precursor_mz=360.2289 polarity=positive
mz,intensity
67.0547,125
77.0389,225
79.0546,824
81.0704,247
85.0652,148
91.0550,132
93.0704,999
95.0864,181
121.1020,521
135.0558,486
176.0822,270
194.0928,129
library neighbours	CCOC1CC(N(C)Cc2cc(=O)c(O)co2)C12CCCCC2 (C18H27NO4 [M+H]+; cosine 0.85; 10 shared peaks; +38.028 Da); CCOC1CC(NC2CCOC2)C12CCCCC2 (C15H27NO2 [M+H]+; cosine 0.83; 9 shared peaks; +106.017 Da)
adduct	[M+H]+
formula	C20H29N3O3
fragments	176.0822 C9H10N3O+; 135.0558 C7H7N2O+; 121.1020 C9H13+; 93.0704 C7H9+; 79.0546 C6H7+
smiles	O=C(N)c1cnc(C(=O)N(C)C2CC(OCC)C23CCCCC3)cc1C
instrument	Bruker timsTOF Pro 2
collision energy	40 eV
ccs	193.2
